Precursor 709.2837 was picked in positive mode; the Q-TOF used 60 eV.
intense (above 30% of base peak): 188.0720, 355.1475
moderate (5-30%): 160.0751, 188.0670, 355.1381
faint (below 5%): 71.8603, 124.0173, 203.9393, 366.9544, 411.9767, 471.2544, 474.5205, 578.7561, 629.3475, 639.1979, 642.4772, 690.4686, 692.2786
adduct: [2M+H]+
formula: C20H19FN2O3
fragments: 160.0751 C10H10NO+
rdbe: 12
smiles: CC1(C)C(=O)Nc2cc(C(=O)N3CCOc4cccc(F)c4C3)ccc21
name: 6-(6-fluoro-2,3,4,5-tetrahydro-1,4-benzoxazepine-4-carbonyl)-3,3-dimethyl-2,3-dihydro-1H-indol-2-one
